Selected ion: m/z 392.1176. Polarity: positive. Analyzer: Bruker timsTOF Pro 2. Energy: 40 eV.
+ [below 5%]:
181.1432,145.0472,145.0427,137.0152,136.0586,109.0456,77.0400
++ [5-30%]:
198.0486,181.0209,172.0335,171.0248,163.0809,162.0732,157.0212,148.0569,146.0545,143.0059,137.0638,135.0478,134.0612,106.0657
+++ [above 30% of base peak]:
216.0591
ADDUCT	[M+H]+
NEUTRAL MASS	391.1099
FRAGMENTS	216.0591 C10H12ClFNO+, 198.0486 C10H10ClFN+, 172.0335 C8H8ClFN+, 148.0569 C9H7FN+, 137.0638 C8H8FN+
FORMULA	C19H19ClFN3O3
SMILES	NC(=O)c1ccc(CNC(=O)N2CCOC(c3ccc(F)c(Cl)c3)C2)cc1
